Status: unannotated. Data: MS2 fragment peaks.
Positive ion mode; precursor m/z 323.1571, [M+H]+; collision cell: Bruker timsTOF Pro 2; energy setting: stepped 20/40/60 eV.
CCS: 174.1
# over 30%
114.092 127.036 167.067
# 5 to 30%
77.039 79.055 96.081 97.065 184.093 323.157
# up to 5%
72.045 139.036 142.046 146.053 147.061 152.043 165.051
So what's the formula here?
C17H20F2N2O2
Connectivity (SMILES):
Fc1ccc(F)cc1C(NC(=O)NC1CC2CCC1O2)C1CC1
